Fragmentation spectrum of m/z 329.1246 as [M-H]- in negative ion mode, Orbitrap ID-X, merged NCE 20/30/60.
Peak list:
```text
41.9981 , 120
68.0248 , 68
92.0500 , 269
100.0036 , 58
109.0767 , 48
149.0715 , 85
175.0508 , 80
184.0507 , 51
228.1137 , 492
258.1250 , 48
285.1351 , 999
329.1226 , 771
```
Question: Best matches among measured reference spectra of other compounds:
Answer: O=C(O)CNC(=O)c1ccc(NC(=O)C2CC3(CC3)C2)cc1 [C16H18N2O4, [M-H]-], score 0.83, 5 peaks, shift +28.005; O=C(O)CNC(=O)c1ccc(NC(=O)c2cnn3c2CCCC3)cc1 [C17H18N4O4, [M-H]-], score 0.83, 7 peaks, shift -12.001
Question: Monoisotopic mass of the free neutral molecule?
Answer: 330.1328
Question: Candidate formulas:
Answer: C10H19N8O3P (+0.3 ppm), C16H26O3S2 (-1.4 ppm), C10H27N4O2PS2 (+1.7 ppm), C16H18N4O4 (-2.8 ppm); 26 CHNOPSFCl formulas within 5 ppm
Question: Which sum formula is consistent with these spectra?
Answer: C16H18N4O4
Question: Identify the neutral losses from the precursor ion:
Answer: CO2 (carbon dioxide) to 285.1351
Question: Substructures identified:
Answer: carboxylic acid; amide; benzene ring; pyrazole
Question: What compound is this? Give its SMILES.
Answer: Cc1nn(C)c(C)c1C(=O)Nc1ccc(C(=O)NCC(=O)O)cc1
